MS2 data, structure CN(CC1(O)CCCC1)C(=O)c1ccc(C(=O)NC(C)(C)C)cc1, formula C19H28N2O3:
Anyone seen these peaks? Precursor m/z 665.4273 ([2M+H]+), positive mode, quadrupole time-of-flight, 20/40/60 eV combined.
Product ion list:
179.082 0.076 <C9H11N2O2+>
204.104 0.129 <C12H14NO2+>
315.208 1.000 <C19H27N2O2+>
333.219 0.729 <C19H29N2O3+>
